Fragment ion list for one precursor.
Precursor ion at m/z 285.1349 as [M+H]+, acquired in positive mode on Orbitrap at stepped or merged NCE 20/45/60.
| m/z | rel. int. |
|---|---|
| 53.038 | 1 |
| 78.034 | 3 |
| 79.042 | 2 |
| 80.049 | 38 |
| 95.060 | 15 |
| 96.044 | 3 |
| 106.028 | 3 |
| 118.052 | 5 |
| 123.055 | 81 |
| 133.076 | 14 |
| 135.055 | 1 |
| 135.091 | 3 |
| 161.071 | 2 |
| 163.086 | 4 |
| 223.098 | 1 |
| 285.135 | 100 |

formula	C15H16N4O2
smiles	n1ccc(C(=O)NC2(c3ncccn3)CCOCC2)cc1
